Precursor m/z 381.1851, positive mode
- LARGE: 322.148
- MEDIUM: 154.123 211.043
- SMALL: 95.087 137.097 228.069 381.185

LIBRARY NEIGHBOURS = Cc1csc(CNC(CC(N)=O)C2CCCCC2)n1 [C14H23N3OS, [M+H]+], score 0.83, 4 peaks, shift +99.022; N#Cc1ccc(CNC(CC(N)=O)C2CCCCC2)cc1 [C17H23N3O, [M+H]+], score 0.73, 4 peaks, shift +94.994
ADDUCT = [M+H]+
FORMULA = C19H28N2O4S
FRAGMENTS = 322.148 C17H24NO3S+, 211.043 C10H11O3S+, 154.123 C9H16NO+, 95.087 C7H11+
SMILES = CC1(C)Cc2cccc(S(=O)(=O)NC(CC(N)=O)C3CCCCC3)c2O1
INSTRUMENT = Bruker timsTOF Pro 2
COLLISION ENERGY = 20 eV
CCS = 187.1
